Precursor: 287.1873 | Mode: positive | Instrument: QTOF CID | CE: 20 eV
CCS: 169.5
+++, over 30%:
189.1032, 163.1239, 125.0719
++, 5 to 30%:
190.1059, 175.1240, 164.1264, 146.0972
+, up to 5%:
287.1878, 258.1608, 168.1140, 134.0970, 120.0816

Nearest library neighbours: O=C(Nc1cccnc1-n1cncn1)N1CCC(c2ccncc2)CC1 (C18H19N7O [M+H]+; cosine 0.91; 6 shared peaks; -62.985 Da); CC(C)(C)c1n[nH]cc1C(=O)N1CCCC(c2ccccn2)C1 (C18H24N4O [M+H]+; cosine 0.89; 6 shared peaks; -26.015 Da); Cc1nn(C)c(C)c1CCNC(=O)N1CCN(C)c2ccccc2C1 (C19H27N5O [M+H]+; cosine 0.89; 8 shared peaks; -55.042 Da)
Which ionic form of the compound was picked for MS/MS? [M+H]+
Enter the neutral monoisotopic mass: 286.1794
Which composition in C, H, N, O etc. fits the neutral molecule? C16H22N4O
Give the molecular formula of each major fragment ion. 189.1032 C11H13N2O+, 175.1240 C11H15N2+, 168.1140 C8H14N3O+, 163.1239 C10H15N2+, 146.0972 C10H12N+, 125.0719 C6H9N2O+
Anyone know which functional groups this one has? secondary amine, aniline nitrogen, urea, benzene ring, piperidine, pyrrolidine
Which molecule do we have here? N-[(1R,5S,6R)-3-azabicyclo[3.1.0]hexan-6-yl]-1-methyl-2,3,4,5-tetrahydro-1H-1,4-benzodiazepine-4-carboxamide
Top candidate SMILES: C1CN(C(=O)NC2C3CNCC32)Cc2ccccc2N1C
